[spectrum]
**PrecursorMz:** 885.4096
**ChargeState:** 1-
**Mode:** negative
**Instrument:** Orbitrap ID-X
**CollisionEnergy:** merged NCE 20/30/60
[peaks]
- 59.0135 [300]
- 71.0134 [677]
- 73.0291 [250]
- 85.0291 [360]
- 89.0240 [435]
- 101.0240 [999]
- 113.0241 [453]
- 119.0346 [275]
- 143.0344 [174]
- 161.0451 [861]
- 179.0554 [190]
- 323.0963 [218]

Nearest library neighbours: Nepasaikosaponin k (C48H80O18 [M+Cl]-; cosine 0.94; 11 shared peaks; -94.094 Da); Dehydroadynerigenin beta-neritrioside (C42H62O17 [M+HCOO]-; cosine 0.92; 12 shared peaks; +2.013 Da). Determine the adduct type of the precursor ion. [M+HCOO]-. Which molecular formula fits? C42H64O17. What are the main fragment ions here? 161.0451 C6H9O5-, 119.0346 C4H7O4-, 113.0241 C5H5O3-, 101.0240 C4H5O3-, 89.0240 C3H5O3-, 85.0291 C4H5O2-, 71.0134 C3H3O2-, 59.0135 C2H3O2-. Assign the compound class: Organooxygen compounds / Carbohydrates and carbohydrate conjugates. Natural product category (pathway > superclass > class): Terpenoids; Steroids. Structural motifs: lactone, ketone, alcohol, methoxy, glycoside. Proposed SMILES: C1(C2CCC34CCC5CC(OC6CC(OC)C(OC7OC(COC8OC(CO)C(O)C(O)C8O)C(O)C(O)C7O)C(C)O6)CCC5(C)C3CCC2(C)C4=O)=CC(=O)OC1. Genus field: Nerium.
